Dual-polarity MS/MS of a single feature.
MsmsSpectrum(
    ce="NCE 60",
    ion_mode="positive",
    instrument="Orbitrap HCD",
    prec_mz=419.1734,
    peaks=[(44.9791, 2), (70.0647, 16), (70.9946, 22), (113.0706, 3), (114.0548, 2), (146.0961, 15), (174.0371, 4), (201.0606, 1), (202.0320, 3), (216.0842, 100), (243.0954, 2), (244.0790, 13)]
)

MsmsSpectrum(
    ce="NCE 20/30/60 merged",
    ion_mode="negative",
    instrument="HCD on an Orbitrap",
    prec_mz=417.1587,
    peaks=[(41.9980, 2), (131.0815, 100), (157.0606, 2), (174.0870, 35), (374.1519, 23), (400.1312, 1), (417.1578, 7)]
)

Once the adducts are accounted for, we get 418.1661 from 419.1734 as [M+H]+; 418.1660 from 417.1587 as [M-H]-.
Question: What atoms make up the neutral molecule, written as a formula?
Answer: C20H26N4O4S
Question: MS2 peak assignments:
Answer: from the [M+H]+ precursor, 244.0790 C14H14NOS+, 216.0842 C13H14NS+, 174.0371 C10H8NS+, 70.0647 C4H8N+
Question: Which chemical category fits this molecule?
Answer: Carboxylic acids and derivatives / Amino acids, peptides, and analogues
Question: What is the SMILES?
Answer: O=C(N)NCCCC(NC(=O)Cc1csc(-c2ccc(C(C)C)cc2)n1)C(=O)O
Question: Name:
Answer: (2R)-5-(carbamoylamino)-2-(2-{2-[4-(propan-2-yl)phenyl]-1,3-thiazol-4-yl}acetamido)pentanoic acid
